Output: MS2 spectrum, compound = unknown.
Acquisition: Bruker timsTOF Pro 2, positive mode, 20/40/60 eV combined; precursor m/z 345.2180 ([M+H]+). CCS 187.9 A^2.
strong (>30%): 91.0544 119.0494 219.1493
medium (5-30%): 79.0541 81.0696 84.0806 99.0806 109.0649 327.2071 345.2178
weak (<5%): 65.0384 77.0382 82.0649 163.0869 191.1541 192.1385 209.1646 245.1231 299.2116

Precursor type [M+H]+; M(neutral) = 345.2180 - 1.0073 = 344.2107 Da.
Got 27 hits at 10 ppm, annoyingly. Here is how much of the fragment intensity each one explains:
C13H28N8OS +0.1 ppm, 98%
C20H28N2O3 +2.1 ppm, 99%
C14H29N6O2P +5.1 ppm, 89%
Result: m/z 299.2116 explained (C19H27N2O+, C20H28N2O3); not explained (C13H28N8OS).
Most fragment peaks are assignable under C20H28N2O3, so it is kept (+2.1 ppm, RDBE 8).
Annotated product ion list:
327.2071 C20H27N2O2+, loss of water (H2O)
219.1493 C13H19N2O+, loss of C7H10O2
119.0494 C8H7O+, loss of C12H22N2O2
109.0649 C7H9O+, loss of C13H20N2O2
99.0806 C6H11O+, loss of C14H18N2O2
91.0544 C7H7+, loss of C13H22N2O3
81.0696 C6H9+, loss of C14H20N2O3
Identified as Cc1ccccc1C(=O)NC1CCN(C(=O)C2(O)CCCCC2)CC1 (molecular formula C20H28N2O3).
